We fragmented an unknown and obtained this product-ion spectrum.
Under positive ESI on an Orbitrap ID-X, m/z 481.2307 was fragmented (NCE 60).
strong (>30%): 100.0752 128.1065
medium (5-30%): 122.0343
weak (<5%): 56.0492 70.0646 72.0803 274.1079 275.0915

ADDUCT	[M+H]+
NEUTRAL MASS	480.2234
PRECURSOR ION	C23H29N8O4+
FRAGMENTS	128.1065 C7H14NO+; 122.0343 C5H4N3O+; 100.0752 C5H10NO+
DIAGNOSTIC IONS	100.0752 = methylene-morpholinium
FORMULA	C23H28N8O4
RDBE	14
CLASS	Organoheterocyclic compounds > Diazanaphthalenes > Benzodiazines
GROUPS	methoxy, tertiary amine, aniline nitrogen, benzene ring, morpholine, pyrimidine
SMILES	Nc1ncc(C(=O)N=c2nc3c(OC)c(OCCCN4CCOCC4)ccc3c3n2CCN3)cn1
NAME	Copanlisib
